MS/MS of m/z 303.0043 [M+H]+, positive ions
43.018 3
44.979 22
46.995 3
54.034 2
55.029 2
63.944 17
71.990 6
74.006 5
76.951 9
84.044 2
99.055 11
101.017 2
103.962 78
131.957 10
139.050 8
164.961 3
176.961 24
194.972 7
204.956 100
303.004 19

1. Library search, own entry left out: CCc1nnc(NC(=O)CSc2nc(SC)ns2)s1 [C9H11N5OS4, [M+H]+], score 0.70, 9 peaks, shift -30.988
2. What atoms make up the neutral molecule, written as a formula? C9H10N4O2S3
3. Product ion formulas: 204.956 C5H5N2OS3+; 176.961 C4H5N2S3+; 139.050 C6H7N2O2+; 99.055 C4H7N2O+; 74.006 C2H4NS+; 71.990 C2H2NS+; 46.995 CH3S+; 44.979 CHS+
4. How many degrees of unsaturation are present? 7
5. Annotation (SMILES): c1(NC(=O)CSc2nc(SC)ns2)cc(C)on1
6. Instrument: Orbitrap ID-X, MSn scans merged into one pseudo-MS2
7. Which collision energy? stepped or merged NCE 15/20/30/40/60
